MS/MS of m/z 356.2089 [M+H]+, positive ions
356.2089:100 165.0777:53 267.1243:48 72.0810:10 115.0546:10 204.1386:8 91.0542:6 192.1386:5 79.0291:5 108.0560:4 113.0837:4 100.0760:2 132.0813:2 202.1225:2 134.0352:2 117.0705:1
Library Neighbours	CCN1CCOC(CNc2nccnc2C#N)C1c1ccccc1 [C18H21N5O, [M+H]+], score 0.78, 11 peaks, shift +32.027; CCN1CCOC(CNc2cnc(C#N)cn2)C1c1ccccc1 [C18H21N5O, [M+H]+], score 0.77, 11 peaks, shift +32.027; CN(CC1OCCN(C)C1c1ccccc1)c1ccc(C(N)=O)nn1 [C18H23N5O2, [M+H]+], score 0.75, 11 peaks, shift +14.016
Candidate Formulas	C16H34FNO2S2 (+0.3 ppm), C11H27ClFN9O (+1.4 ppm), C19H25N5O2 (+2.2 ppm), C17H30N3O3P (-2.4 ppm), C12H30N5O5P (+8.9 ppm); 33 CHNOPSFCl formulas within 10 ppm
Formula	C19H25N5O2
Precursor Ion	C19H26N5O2+
Fragments	267.1243 C15H15N4O+; 204.1386 C13H18NO+; 165.0777 C7H9N4O+; 115.0546 C9H7+; 72.0810 C4H10N+
Rdbe	10
Smiles	N(CC1OCCN(CC)C1c1ccccc1)c1ccc(C(=O)NC)nn1
Name	6-({[(2S,3S)-4-ethyl-3-phenylmorpholin-2-yl]methyl}amino)-N-methylpyridazine-3-carboxamide
Instrument	Bruker timsTOF Pro 2
Collision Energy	20/40/60 eV combined
Ccs	187.8
